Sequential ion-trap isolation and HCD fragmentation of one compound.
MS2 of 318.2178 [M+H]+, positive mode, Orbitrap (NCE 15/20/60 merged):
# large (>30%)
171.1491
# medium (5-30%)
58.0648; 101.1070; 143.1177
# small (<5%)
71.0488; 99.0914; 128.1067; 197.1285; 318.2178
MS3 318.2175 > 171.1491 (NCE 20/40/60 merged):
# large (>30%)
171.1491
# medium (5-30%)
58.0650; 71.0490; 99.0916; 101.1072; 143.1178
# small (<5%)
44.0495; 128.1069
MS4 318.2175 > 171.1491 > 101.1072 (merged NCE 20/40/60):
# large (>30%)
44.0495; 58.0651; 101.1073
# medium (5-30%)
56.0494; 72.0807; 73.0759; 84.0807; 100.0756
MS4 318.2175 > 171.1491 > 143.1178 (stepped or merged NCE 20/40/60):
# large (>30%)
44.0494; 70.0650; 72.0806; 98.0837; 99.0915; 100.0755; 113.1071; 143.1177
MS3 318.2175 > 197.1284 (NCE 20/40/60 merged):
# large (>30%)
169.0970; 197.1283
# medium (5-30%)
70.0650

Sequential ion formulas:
C18H28N3O2+ -(C9H9NO)-> C9H19N2O+ -(C4H6O)-> C5H13N2+
C18H28N3O2+ -(C9H9NO)-> C9H19N2O+ -(C2H4)-> C7H15N2O+
C18H28N3O2+ -(C8H11N)-> C10H17N2O2+
1. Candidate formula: C18H27N3O2
2. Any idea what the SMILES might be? Cc1ccc(NC(=O)N2CCCN(C3CCOC3)CC2)cc1C
3. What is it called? N-(3,4-dimethylphenyl)-4-(oxolan-3-yl)-1,4-diazepane-1-carboxamide
